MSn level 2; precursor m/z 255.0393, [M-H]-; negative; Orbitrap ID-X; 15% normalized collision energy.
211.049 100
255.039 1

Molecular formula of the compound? C11H7F3N2O2
Major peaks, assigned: 211.049 C10H6F3N2-
Which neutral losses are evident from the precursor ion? CO2 (carbon dioxide) to 211.049
Connectivity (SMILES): O=C(O)c1cnn(-c2ccccc2)c1C(F)(F)F
